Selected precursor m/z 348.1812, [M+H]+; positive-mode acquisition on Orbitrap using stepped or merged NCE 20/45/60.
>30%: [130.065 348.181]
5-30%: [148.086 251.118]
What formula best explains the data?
C20H21N5O
Assign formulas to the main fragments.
148.086 C8H10N3+; 130.065 C9H8N+
Functional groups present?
amide; benzene ring; indole; pyrazole; pyrimidine
Write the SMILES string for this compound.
C(=O)(Cn1ccc2ccccc21)NCCCc1cnc2cc(C)nn2c1
